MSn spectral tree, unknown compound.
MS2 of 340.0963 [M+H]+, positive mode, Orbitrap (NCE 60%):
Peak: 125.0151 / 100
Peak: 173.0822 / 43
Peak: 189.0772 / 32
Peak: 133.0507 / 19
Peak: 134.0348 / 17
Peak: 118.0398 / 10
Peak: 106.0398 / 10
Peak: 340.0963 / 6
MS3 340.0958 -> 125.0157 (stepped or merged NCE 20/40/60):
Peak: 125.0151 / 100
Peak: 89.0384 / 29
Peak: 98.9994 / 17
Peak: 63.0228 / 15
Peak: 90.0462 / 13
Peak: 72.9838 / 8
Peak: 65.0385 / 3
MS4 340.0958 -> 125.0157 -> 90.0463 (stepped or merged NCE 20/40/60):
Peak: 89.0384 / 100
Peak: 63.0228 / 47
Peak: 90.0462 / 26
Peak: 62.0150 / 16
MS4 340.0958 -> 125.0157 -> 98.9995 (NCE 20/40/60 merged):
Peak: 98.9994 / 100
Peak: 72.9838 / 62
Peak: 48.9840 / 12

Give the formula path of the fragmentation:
C17H15ClN5O+ -(C10H9N5O)-> C7H6Cl+ -(Cl)-> C7H6+
C17H15ClN5O+ -(C10H9N5O)-> C7H6Cl+ -(C2H2)-> C5H4Cl+
Question: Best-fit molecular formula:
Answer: C17H14ClN5O
Question: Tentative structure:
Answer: CCc1nnc2ccc(-c3noc(Cc4cccc(Cl)c4)n3)cn12
Question: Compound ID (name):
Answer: 5-[(3-CHLOROPHENYL)METHYL]-3-{3-ETHYL-[1,2,4]TRIAZOLO[4,3-A]PYRIDIN-6-YL}-1,2,4-OXADIAZOLE
